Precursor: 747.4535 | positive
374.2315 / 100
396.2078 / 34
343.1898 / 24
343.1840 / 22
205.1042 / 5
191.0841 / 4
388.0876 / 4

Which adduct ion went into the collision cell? [2M+H]+
Write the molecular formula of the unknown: C18H27N7O2
Which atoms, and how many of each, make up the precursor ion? C36H55N14O4+
Write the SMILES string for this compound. n1nc(C)n2c1CN(C(=O)c1cc(C)n(C(CC)CC)n1)C(C(=O)NC)C2
Instrument: Bruker timsTOF Pro 2
CE: 40 eV
CCS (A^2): 278.6
